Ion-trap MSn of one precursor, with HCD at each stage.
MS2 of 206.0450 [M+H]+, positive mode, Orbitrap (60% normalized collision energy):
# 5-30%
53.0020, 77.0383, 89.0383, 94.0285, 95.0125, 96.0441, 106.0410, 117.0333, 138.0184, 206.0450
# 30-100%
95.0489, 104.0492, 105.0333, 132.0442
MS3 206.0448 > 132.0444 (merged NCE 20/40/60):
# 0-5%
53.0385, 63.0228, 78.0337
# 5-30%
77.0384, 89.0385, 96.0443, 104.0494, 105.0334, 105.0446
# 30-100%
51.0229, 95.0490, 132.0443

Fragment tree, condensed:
C10H8NO4+ -(C2H2O3)-> C8H6NO+
1. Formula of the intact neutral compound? C10H7NO4
2. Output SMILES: O=C(O)c1ccc(-c2ccco2)[nH]c1=O
